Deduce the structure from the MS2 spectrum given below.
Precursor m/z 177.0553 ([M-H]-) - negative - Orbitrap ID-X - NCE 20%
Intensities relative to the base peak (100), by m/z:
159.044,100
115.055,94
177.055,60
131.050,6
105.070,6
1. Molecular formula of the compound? C10H10O3
2. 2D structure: O=C(O)C1(O)Cc2ccccc2C1
